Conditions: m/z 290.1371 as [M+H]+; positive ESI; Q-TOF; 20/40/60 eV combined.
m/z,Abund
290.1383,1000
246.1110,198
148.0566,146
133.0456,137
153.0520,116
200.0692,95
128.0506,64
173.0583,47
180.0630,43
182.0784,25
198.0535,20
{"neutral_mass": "289.1290", "formula": "C14H18F3NO2", "smiles": "OCCCN1CCOC(c2ccccc2C(F)(F)F)C1"}
